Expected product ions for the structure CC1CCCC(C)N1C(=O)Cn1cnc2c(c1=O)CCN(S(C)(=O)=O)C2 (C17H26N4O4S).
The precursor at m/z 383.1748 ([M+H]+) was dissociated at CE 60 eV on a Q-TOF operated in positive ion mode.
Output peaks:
MAJOR (>30%) | 162.0667 [C8H8N3O+], 107.0608 [C6H7N2+]
MODERATE (5-30%) | 190.0615 [C9H8N3O2+], 132.0562 [C7H6N3+], 134.0722 [C7H8N3+], 112.1125 [C7H14N+], 105.0451 [C6H5N2+], 80.0494 [C5H6N+], 114.1279 [C7H16N+], 164.0827 [C8H10N3O+], 126.1287 [C8H16N+], 135.0555 [C7H7N2O+], 119.0614 [C7H7N2+], 131.0241 [C7H3N2O+]
MINOR (<5%) | 121.0401 [C6H5N2O+], 136.0871 [C7H10N3+]
Collision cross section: 195.4
